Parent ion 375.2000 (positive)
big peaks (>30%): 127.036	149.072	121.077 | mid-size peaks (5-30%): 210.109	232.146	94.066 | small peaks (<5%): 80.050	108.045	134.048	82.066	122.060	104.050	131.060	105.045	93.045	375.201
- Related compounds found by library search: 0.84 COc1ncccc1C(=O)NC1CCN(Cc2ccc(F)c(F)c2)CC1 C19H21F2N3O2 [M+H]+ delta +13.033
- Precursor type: [M+H]+
- Formulas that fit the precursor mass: C20H24F2N4O (+2.4 ppm), C13H30N2O10 (+7.2 ppm), C12H32ClN6O3P (-9.3 ppm), C19H32Cl2N2O (+9.5 ppm); 65 CHNOPSFCl formulas within 10 ppm
- MolecularFormula: C20H24F2N4O
- How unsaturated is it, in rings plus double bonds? 10
- What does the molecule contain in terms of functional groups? amide; tertiary amine; benzene ring; piperidine; pyrazole; aryl fluoride
- Propose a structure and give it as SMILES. Cn1cc(C2CC2C(=O)NC2CCN(Cc3ccc(F)c(F)c3)CC2)cn1
- MS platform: Bruker timsTOF Pro 2
- Collision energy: 40 eV
- CCS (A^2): 194.2
